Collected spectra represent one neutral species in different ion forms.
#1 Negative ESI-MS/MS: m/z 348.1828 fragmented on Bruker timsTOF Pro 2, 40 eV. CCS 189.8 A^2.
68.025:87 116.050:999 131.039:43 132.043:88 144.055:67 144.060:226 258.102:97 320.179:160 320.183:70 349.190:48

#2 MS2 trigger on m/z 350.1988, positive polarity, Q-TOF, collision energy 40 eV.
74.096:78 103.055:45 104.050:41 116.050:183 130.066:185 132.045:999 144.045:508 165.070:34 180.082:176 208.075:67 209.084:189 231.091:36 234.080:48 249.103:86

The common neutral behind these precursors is 349.1901 from 348.1828 as [M-H]-, 349.1915 from 350.1988 as [M+H]+.
- Which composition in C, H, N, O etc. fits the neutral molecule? C20H23N5O
- Key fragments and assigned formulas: from the [M+H]+ precursor, 249.103 C16H13N2O+; 180.082 C13H10N+; 132.045 C8H6NO+; 130.066 C9H8N+; 116.050 C8H6N+
- SMILES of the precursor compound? CCN(CC)Cc1ccccc1NC(=O)c1cccc(-n2ccnn2)c1
